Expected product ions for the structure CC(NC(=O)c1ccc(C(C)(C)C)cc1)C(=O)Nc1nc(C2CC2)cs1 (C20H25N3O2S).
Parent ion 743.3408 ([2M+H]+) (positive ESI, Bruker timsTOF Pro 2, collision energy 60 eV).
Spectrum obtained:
(113.015,2.1) (141.048,100.0) (161.098,47.4) (204.139,10.7) (232.134,13.2)
